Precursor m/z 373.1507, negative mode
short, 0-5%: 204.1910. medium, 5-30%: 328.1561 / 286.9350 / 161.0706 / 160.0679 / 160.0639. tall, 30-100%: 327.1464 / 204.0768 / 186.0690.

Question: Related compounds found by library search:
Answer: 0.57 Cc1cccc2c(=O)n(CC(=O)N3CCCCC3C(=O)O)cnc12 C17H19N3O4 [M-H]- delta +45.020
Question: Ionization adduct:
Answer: [M+HCOO]-
Question: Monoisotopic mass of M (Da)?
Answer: 328.1535
Question: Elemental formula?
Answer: C17H20N4O3
Question: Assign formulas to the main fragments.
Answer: 327.1464 C17H19N4O3-, 204.0768 C10H10N3O2-, 186.0690 C10H8N3O-
Question: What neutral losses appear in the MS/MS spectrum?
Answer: CH2O2 (formic acid from the adduct) to 327.1464
Question: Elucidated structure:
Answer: c1c(C(=O)NC(C)c2c(C)noc2C)ccc2c1[nH]c(=O)n2CC
Question: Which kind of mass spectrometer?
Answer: Bruker timsTOF Pro 2
Question: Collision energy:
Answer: 40 eV
Question: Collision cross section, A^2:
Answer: 203.9
